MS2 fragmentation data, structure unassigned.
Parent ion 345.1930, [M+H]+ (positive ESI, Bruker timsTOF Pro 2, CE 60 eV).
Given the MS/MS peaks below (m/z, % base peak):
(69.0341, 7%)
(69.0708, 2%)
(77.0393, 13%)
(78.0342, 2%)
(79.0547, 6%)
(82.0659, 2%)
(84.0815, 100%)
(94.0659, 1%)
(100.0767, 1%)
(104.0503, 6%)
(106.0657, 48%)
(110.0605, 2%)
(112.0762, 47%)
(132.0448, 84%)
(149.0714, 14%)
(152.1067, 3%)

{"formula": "C18H24N4O3", "smiles": "c1cc(CNC(=O)C2CCCN(C(=O)C3CC3)C2)cc(NC(N)=O)c1"}
